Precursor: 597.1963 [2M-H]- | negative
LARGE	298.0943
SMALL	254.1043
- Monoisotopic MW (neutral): 299.1018
- Formula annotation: C14H13N5O3
- What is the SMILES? n1nc2n(n1)C1(CCC(=O)O)CCC(=O)N1c1ccccc1-2
- Instrument: Bruker timsTOF Pro 2
- Which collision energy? 20 eV
- CCS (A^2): 232.8
